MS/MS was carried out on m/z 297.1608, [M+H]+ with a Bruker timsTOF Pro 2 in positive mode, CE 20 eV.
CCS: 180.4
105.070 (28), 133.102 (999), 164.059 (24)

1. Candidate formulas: C18H20N2O2 (+3.5 ppm), C13H21ClN6 (+6.4 ppm), C13H18F2N6 (-8.7 ppm); 23 CHNOPSFCl formulas within 10 ppm
2. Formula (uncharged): C18H20N2O2
3. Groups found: lactam; aniline nitrogen; benzene ring
4. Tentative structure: CCCc1cccc(CNc2ccc3c(c2)OCC(=O)N3)c1
